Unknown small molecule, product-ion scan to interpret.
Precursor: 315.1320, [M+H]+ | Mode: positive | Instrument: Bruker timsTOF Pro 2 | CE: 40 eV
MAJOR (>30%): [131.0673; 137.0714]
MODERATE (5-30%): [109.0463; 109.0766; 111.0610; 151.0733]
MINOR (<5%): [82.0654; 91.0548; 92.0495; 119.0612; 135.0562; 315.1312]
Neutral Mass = 314.1242
Precursor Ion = C15H18F3N2O2+
Formula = C15H17F3N2O2
Rdbe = 7
Groups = amide; pyridine; trifluoromethyl
Smiles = O=C(C1CCCC(C(F)(F)F)C1)N1CCOc2ncccc21
Name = 1-[3-(trifluoromethyl)cyclohexanecarbonyl]-1H,2H,3H-pyrido[2,3-b][1,4]oxazine
